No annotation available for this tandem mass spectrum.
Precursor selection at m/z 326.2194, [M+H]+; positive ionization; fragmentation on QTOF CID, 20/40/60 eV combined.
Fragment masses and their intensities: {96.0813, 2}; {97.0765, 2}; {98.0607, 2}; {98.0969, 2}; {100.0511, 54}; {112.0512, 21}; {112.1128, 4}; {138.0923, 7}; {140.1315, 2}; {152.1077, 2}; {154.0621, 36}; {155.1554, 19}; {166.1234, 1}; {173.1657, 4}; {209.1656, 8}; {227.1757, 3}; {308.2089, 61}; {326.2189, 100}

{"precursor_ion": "C15H28N5O3+", "fragments": "308.2089 C15H26N5O2+, 154.0621 C6H8N3O2+, 100.0511 C3H6N3O+", "neutral_losses": "H2O (water) to 308.2089", "formula": "C15H27N5O3", "smiles": "CC1CN(CC(C)(C)O)CCN1C(=O)CCn1ncn(C)c1=O"}
